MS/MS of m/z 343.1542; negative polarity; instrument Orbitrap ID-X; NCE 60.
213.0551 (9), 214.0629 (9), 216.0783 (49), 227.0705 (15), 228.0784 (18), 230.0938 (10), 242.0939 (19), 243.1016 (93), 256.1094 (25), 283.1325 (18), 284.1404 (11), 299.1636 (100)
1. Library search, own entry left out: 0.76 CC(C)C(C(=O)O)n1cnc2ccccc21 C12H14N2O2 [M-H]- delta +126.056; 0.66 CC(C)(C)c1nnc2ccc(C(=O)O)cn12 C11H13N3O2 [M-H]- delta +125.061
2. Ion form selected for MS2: [M-H]-
3. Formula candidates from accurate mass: C20H24O5 (-2.6 ppm), C11H26FN4O5P (-2.9 ppm), C13H29O8P (+4.3 ppm); 26 CHNOPSFCl formulas within 5 ppm
4. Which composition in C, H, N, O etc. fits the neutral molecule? C20H24O5
5. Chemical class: Prenol lipids / Terpene lactones
6. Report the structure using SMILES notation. CC(C)c1cc2c(c(O)c1O)C13CCCC(C)(C)C1C(OC3=O)C2=O
7. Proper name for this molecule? Galdosol
8. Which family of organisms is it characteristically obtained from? Lamiaceae
